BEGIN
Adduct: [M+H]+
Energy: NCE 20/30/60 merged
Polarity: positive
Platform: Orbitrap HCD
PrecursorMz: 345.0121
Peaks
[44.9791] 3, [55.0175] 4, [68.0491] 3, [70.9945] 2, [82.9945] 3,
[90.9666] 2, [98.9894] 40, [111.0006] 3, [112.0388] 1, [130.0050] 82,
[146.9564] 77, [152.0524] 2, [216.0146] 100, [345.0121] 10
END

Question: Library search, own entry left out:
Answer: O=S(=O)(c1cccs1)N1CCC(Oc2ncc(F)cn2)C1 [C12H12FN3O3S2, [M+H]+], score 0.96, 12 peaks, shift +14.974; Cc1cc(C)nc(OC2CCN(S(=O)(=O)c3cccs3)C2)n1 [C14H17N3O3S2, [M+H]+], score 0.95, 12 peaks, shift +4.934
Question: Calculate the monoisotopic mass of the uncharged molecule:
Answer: 344.0056
Question: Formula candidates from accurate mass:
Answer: C12H15Cl2FO4S (-1.1 ppm), C13H13ClN2O3S2 (-2.3 ppm), C17H4F4N2S (+4.9 ppm); 73 CHNOPSFCl formulas within 5 ppm
Question: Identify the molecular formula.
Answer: C13H13ClN2O3S2
Question: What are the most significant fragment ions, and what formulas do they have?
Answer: 216.0146 C8H10NO2S2+; 146.9564 C4H3O2S2+; 130.0050 C5H5ClNO+
Question: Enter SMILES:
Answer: O=S(=O)(c1cccs1)N1CCC(Oc2ccncc2Cl)C1
